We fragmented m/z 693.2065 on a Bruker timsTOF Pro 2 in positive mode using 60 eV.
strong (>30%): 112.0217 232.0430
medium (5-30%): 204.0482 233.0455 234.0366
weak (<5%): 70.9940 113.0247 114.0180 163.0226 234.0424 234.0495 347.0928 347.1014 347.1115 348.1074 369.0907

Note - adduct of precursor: [2M+H]+. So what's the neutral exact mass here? 346.0987. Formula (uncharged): C17H18N2O4S. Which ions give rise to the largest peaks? 232.0430 C12H10NO2S+, 204.0482 C11H10NOS+, 114.0180 C4H4NO3+, 112.0217 C5H6NS+. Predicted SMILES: Cc1nc(COc2cccc(C(=O)N3CCC(C(=O)O)C3)c2)cs1.
